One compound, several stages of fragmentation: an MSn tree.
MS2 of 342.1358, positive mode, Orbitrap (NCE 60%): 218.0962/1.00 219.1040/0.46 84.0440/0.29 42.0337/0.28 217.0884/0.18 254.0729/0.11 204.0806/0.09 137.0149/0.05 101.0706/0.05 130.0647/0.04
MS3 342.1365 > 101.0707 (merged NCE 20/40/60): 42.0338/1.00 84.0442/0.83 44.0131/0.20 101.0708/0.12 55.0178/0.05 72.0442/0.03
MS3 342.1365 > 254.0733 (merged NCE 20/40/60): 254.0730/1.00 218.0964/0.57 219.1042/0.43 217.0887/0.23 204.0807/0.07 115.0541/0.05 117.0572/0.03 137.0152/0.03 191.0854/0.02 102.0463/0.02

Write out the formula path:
C19H21ClN3O+ -(C15H12ClN)-> C4H9N2O+
C19H21ClN3O+ -(C3H8N2O)-> C16H13ClN+
Determine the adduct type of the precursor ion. [M+H]+. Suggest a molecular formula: C19H20ClN3O. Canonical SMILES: C(NCCC(N)=O)C(c1ccccc1Cl)c1c[nH]c2ccccc12.
